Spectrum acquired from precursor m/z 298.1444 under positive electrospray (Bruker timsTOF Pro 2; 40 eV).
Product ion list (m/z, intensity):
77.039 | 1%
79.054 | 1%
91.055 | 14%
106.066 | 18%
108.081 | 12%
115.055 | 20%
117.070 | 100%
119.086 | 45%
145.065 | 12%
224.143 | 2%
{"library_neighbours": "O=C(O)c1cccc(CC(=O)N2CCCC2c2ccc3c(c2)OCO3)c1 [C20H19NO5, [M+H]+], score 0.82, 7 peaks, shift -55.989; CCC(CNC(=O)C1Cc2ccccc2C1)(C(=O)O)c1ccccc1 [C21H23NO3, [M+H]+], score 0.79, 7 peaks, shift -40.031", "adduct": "[M+H]+", "neutral_mass": "297.1365", "formula": "C18H19NO3", "rdbe": "10", "smiles": "Cc1ccc(C)c(CC(=O)Nc2cccc(CC(=O)O)c2)c1"}
